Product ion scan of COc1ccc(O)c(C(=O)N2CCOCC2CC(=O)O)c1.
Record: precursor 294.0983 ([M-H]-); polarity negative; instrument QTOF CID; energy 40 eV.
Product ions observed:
(101.024,9) [C4H5O3-], (108.021,11) [C6H4O2-], (121.029,4) [C7H5O2-], (147.032,10), (151.027,5), (164.036,5) [C8H6NO3-], (175.028,4) [C9H5NO3-], (176.035,8) [C9H6NO3-], (177.043,49) [C9H7NO3-], (193.038,28) [C9H7NO4-], (195.053,19) [C9H9NO4-], (235.085,100) [C12H13NO4-]
Collision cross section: 175.3
